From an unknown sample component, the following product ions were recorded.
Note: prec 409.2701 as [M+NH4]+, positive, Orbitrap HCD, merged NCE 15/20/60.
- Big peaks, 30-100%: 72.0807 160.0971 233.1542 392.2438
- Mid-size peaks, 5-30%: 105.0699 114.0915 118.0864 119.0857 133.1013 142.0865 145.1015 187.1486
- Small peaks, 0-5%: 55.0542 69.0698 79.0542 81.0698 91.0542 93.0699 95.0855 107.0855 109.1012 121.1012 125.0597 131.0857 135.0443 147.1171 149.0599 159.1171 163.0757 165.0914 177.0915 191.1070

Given [M+NH4]+, one obtains M = 409.2701 - 18.0338 = 391.2363 Da.
With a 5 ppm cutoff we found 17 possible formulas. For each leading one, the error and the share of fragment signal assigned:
C15H33N7O3S -0.7 ppm, 57%
C22H33NO5 +1.0 ppm, 100%
C23H37NS2 -1.2 ppm, 51%
C20H35F2NO2S +1.6 ppm, 47%
C17H34ClN5O3 +3.2 ppm, 53%
Since C22H33NO5 explains more fragment intensity than any rival, it was chosen (+1.0 ppm, RDBE 7).
Can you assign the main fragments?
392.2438 C22H34NO5+, loss of ammonia from the adduct (H3N)
233.1542 C15H21O2+, loss of C7H16N2O3
160.0971 C7H14NO3+, loss of C15H23NO2
114.0915 C6H12NO+, loss of C16H25NO4
72.0807 C4H10N+, loss of C18H27NO5; valine immonium
The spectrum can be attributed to Purpuride, C22H33NO5, CC(=O)NC(C(=O)OC1CCC(C)(C)C2CCC3=C(COC3=O)C12C)C(C)C.
Biosynthesis-based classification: Terpenoids > Sesquiterpenoids > Drimane sesquiterpenoids
Which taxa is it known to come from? Penicillium purpurogenum
